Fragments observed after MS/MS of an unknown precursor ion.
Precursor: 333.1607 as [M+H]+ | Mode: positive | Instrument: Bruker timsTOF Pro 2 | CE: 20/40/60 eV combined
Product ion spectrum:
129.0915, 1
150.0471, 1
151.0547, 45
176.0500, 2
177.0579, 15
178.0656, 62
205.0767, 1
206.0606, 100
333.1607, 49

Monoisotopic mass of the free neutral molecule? 332.1525
Precursor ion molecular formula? C21H21N2O2+
Which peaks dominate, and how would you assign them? 206.0606 C14H8NO+; 178.0656 C13H8N+; 177.0579 C13H7N+; 151.0547 C12H7+
Can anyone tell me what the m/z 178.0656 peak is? C13H8N+
Which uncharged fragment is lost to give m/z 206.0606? C7H13NO
What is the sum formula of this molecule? C21H20N2O2
Anyone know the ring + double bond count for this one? 13
What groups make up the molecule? amide; nitrile; benzene ring
Putative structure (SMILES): N#Cc1ccccc1-c1ccccc1C(=O)N1CC(C2CCOC2)C1
Which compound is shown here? 2'-[3-(oxolan-3-yl)azetidine-1-carbonyl]-[1,1'-biphenyl]-2-carbonitrile
